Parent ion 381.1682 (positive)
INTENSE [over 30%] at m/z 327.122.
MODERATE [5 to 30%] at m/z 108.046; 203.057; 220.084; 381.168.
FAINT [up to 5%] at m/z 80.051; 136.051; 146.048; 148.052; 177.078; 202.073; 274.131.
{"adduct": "[M+H]+", "formula": "C19H20N6O3", "fragments": "327.122 C15H15N6O3+; 220.084 C9H10N5O2+; 203.057 C9H7N4O2+; 177.078 C8H9N4O+; 108.046 C6H6NO+", "rdbe": "13", "smiles": "Cc1c(C(=O)NCc2ccc(OCC3CC3)nc2)cnn1-c1ccc(=O)[nH]n1", "instrument": "Bruker timsTOF Pro 2", "collision_energy": "stepped 20/40/60 eV", "ccs": "206.7"}
